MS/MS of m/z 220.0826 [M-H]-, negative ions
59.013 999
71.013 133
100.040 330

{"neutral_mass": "221.0899", "formula": "C8H15NO6", "precursor_ion": "C8H14NO6-", "fragments": "100.040 C4H6NO2-; 71.013 C3H3O2-; 59.013 C2H3O2-", "np_class": "Carbohydrates; Aminosugars and aminoglycosides", "smiles": "CC(=O)NC(C=O)C(O)C(O)C(O)CO", "instrument": "Orbitrap ID-X", "collision_energy": "30% (normalized)"}
